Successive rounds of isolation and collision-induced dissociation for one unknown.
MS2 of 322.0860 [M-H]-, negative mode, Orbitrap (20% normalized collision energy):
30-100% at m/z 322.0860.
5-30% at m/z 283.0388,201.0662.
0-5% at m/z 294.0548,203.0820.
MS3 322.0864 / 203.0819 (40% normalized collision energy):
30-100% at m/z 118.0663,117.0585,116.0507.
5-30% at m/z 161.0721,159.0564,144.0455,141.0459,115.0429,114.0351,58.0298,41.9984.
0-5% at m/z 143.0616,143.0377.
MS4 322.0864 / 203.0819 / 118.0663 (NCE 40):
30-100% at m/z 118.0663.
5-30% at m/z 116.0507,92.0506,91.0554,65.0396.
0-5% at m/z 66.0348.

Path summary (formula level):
C14H16N3O4S-, minus C3H5NO2S gives C11H11N2O2-, minus C3H3NO2 gives C8H8N-
Q: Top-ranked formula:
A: C14H17N3O4S
Q: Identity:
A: N-[4-(2,6-dioxopiperidin-4-yl)phenyl]azetidine-1-sulfonamide
Q: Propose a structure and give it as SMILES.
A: O=C1CC(c2ccc(NS(=O)(=O)N3CCC3)cc2)CC(=O)N1
